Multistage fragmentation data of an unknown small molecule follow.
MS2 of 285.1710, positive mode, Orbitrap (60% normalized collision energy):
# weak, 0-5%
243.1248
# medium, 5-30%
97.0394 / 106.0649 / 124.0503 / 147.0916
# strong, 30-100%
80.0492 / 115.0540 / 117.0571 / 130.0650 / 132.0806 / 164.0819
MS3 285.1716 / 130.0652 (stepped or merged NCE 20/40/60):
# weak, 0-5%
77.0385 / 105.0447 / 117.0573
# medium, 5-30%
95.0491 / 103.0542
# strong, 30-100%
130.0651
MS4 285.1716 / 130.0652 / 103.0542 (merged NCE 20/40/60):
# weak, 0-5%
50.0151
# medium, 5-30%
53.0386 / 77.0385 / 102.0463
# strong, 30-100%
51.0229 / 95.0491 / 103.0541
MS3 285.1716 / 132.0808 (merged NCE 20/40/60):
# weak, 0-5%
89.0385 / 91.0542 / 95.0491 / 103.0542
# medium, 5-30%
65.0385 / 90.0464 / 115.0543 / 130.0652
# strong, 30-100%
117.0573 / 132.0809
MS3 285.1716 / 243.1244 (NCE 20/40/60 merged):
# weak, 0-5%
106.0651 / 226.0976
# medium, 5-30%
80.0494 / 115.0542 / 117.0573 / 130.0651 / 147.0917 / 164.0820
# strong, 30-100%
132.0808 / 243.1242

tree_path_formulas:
C16H21N4O+, minus C7H13N3O gives C9H8N+, minus CHN gives C8H7+
C16H21N4O+, minus C7H11N3O gives C9H10N+
C16H21N4O+, minus C3H6 gives C13H15N4O+
Name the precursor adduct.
[M+H]+
What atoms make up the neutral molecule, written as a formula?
C16H20N4O
Structure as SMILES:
c1cncc(C2CCCN2c2nccnc2OC(C)C)c1
